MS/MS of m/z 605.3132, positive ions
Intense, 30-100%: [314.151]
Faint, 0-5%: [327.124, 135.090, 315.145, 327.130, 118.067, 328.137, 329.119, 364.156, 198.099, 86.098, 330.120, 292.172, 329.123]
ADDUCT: [2M+Na]+
NEUTRAL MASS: 291.1617
FORMULA: C12H25N3O3S
FRAGMENTS: 135.090 C6H12N2Na+
SMILES: CC(C)C(=O)NCCNS(=O)(=O)N1CCCCCC1
INSTRUMENT: Bruker timsTOF Pro 2
COLLISION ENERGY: 20/40/60 eV combined
CCS: 238.8
